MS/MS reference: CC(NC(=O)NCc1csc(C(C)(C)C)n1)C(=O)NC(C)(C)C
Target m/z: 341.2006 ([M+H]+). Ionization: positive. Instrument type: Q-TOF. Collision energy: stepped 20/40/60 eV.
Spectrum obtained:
major at m/z 145.1340 154.0693 197.0751 268.1119.
moderate at m/z 98.0064 171.0982 240.1168 341.2013.
Collision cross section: 187.8
